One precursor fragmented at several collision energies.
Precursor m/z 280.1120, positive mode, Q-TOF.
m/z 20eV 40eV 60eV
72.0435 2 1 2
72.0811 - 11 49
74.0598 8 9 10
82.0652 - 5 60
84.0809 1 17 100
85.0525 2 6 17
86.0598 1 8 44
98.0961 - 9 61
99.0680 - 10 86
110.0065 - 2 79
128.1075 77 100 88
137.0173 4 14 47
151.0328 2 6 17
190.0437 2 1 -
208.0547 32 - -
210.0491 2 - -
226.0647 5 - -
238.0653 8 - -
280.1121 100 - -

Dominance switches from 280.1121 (C13H18N3O2S+) to 84.0809 (C5H10N+) across the collision energy range.
ADDUCT	[M+H]+
FRAGMENTS	208.0547 C9H10N3OS+, 151.0328 C7H7N2S+, 137.0173 C6H5N2S+, 128.1075 C7H14NO+, 110.0065 C5H4NS+, 99.0680 C5H9NO+, 98.0961 C6H12N+, 86.0598 C4H8NO+
FORMULA	C13H17N3O2S
SMILES	CCC1CN(CC(=O)Nc2sccc2C#N)CCO1
